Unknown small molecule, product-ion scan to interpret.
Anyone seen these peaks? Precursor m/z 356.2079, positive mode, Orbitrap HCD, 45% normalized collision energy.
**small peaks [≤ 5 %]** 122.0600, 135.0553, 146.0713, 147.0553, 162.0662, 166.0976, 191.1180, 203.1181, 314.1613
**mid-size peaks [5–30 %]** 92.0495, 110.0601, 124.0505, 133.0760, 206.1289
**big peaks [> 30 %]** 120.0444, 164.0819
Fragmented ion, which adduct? [M+H]+
Theoretical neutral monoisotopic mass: 355.2008
Precursor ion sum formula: C19H26N5O2+
Determine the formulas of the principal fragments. 206.1289 C11H16N3O+, 164.0819 C8H10N3O+, 120.0444 C7H6NO+
How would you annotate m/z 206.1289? C11H16N3O+
Loss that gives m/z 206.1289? C8H10N2O
Formula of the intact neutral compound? C19H25N5O2
Note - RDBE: 10
Substructures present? amide; aniline nitrogen; pyridine; pyrrolidine
Proper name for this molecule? N,6-DIMETHYL-N-[1-(3-PROPOXYPYRAZIN-2-YL)PYRROLIDIN-3-YL]PYRIDINE-3-CARBOXAMIDE
What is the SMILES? C1CC(N(C)C(=O)c2ccc(C)nc2)CN1c1nccnc1OCCC
